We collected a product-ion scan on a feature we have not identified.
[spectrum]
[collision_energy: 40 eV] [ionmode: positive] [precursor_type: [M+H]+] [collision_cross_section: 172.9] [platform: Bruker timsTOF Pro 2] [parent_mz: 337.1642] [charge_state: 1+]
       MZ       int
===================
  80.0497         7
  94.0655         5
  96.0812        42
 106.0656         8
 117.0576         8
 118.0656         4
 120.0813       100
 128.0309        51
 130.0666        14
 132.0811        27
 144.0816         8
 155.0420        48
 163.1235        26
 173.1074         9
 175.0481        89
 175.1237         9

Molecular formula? C17H19F3N4
Inferred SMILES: CN1CCC(CNc2ncccc2C(F)(F)F)C1c1cccnc1
